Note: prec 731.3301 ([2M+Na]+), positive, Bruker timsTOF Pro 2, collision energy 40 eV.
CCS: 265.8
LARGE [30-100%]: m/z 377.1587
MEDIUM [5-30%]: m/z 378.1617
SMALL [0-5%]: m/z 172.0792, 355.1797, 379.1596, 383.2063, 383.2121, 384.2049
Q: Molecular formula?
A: C19H22N4O3
Q: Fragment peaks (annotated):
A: 377.1587 C19H22N4NaO3+
